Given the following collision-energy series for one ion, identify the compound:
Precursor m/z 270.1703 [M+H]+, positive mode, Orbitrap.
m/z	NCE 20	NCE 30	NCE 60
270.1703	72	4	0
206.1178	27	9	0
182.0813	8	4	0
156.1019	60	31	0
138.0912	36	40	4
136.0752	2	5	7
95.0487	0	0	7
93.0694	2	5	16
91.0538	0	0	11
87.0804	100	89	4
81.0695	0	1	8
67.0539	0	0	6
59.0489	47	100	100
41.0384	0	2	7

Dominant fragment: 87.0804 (C5H11O+) at low energy, 59.0489 (C3H7O+) at high energy.
Assign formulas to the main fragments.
206.1178 C12H16NO2+, 156.1019 C8H14NO2+, 138.0912 C8H12NO+, 93.0694 C7H9+, 91.0538 C7H7+, 87.0804 C5H11O+, 59.0489 C3H7O+
Assigned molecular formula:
C14H23NO4
Proposed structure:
CCOC(CC)C(=O)N1CCC2(CC1)CC2C(=O)O
